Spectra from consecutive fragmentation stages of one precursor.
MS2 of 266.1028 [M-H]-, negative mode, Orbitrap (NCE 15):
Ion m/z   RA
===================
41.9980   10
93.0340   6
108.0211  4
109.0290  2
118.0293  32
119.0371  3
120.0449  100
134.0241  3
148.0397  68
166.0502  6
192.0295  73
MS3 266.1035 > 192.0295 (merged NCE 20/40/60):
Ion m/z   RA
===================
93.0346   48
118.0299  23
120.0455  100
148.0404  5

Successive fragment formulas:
C13H16NO5- -(C4H10O)-> C9H6NO4-
{"formula": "C13H17NO5", "smiles": "CC(C)(C)OC(=O)NC(C(=O)O)c1ccc(O)cc1"}
